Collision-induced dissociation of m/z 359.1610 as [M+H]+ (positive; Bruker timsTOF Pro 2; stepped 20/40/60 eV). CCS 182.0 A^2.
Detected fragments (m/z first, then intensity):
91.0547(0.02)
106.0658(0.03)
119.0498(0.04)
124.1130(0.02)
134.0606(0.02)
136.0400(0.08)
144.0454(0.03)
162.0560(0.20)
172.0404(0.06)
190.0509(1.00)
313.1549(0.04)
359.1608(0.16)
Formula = C19H22N2O5
Smiles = OC(=O)C1CC2CCCCC2N1C(=O)c1cccc2c1OC(C)C(=O)N2
